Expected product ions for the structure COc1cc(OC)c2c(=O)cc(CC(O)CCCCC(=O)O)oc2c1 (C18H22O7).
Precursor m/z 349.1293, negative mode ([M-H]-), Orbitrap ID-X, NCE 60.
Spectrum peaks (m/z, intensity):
41.003:97[C2HO-] 59.013:999[C2H3O2-] 109.066:44[C7H9O-] 138.032:58 153.055:32 165.019:21 202.027:21[C11H6O4-] 217.050:81[C12H9O4-]
